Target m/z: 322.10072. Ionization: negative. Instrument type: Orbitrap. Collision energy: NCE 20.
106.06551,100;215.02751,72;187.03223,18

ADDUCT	[M-H]-
NEUTRAL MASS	323.1092
FORMULA	C18H17N3OS
GROUPS	urea, benzene ring, pyridine, thiophene
SMILES	O=C(NCc1cncc(-c2ccsc2)c1)Nc1cccc(C)c1
